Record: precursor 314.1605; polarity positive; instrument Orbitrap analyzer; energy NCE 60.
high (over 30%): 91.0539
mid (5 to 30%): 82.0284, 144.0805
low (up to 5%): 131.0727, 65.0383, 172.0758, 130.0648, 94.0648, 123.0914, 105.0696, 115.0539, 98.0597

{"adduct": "[M+H]+", "formula": "C16H19N5O2", "smiles": "Cn1cc(C(=O)NCC2CC(=O)N(Cc3ccccc3)C2)nn1"}
